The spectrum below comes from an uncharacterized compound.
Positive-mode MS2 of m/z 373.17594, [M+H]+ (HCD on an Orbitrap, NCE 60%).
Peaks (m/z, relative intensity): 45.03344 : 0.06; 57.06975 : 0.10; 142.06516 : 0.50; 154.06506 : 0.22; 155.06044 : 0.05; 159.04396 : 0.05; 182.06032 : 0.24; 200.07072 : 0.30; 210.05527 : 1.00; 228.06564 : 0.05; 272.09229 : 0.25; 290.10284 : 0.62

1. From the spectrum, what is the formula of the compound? C20H24N2O5
2. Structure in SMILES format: CC(C)CC(=O)NCCn1cc(C(=O)O)c(=O)cc1C(O)c1ccccc1
